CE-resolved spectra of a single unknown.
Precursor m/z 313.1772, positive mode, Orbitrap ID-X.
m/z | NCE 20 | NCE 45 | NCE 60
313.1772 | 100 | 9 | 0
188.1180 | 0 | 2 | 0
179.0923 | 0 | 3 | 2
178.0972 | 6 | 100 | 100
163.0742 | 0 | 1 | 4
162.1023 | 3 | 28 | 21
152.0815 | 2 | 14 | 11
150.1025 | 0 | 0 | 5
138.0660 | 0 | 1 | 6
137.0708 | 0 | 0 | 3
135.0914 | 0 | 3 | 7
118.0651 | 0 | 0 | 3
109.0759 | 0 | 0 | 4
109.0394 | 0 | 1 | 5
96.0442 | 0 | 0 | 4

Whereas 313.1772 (C16H21N6O+) is the most intense fragment under gentle conditions, 178.0972 (C9H12N3O+) prevails under harsh ones.
Ionized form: [M+H]+. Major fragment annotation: 178.0972 C9H12N3O+, 162.1023 C9H12N3+, 152.0815 C7H10N3O+. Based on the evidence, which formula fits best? C16H20N6O. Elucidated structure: COc1ccnc(N2CCN(c3cc(C4CC4)ncn3)CC2)n1.
